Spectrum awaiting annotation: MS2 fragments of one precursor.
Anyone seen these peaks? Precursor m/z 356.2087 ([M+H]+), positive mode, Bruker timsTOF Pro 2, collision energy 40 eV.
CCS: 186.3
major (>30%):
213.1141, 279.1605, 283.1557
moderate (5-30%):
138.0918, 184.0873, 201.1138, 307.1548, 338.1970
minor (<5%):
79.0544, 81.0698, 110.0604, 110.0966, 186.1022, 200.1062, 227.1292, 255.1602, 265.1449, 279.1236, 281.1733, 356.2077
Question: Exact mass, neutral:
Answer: 355.2008
Question: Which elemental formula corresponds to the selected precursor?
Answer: C19H26N5O2+
Question: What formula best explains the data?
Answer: C19H25N5O2
Question: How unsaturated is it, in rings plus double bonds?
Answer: 10
Question: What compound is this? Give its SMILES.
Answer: CNC(=O)CC1(O)CCCN(c2nc(-c3cccnc3)nc(C)c2C)C1
Question: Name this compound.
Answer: 2-{1-[5,6-dimethyl-2-(pyridin-3-yl)pyrimidin-4-yl]-3-hydroxypiperidin-3-yl}-N-methylacetamide
